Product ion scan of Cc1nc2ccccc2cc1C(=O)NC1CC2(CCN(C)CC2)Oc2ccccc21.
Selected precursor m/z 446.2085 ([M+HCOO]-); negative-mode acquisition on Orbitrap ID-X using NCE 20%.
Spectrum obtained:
peaks = [(44.9978, 13), (289.0978, 7), (400.2032, 100)]
